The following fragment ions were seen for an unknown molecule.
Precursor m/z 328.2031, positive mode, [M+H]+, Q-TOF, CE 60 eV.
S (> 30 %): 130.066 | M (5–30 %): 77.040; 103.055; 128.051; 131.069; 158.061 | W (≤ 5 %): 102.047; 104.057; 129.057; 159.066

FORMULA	C19H25N3O2
NAME	1-methyl-4-[(2R,3R)-2-methyl-3-(morpholin-4-yl)pyrrolidine-1-carbonyl]-1H-indole
SMILES	CC1C(N2CCOCC2)CCN1C(=O)c1cccc2c1ccn2C
